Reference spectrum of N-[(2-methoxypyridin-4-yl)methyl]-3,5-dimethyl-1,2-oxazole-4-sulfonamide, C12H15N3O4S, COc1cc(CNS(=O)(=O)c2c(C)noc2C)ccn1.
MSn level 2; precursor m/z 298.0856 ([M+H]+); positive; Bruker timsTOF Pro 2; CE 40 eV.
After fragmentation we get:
>30%: m/z 137.072 105.045
5-30%: m/z 123.056 109.052 123.068 110.060 122.048
<5%: m/z 78.034 95.061
